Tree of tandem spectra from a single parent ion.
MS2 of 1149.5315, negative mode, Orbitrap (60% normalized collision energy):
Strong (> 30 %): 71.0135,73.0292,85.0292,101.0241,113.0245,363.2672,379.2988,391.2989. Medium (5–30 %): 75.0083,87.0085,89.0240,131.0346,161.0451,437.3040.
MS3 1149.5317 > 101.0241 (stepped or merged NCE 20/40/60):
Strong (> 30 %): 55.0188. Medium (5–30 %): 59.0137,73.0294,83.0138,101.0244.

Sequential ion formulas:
C54H85O26- -(C50H80O23)-> C4H5O3-
1. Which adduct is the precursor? [M-H]-
2. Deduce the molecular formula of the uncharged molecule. C54H86O26
3. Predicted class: Prenol lipids / Terpene glycosides
4. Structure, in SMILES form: CC1OC(OC2C(CO)OC(OCC3OC(OC(=O)C45CCC6(C)C(=CCC7C8(C)CC(O)C(O)C(C)(C(=O)O)C8CCC76C)C4CC(C)(C)CC5O)C(OC4OC(CO)C(O)C(O)C4O)C(O)C3O)C(O)C2O)C(O)C(O)C1O
